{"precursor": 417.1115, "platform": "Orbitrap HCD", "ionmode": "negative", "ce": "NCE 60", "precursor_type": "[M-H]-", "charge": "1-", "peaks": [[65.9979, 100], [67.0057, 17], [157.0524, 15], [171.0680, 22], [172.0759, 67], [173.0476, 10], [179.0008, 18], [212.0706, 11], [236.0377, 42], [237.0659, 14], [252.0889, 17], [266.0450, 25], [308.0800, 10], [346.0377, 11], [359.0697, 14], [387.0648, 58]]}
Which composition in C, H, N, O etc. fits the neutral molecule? C20H22N2O6S. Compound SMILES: c1(C)onc(C)c1-c1ccc(S(=O)(=O)Nc2cc(OC)c(OC)c(OC)c2)cc1. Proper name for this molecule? 4-(3,5-DIMETHYL-1,2-OXAZOL-4-YL)-N-(3,4,5-TRIMETHOXYPHENYL)BENZENE-1-SULFONAMIDE.
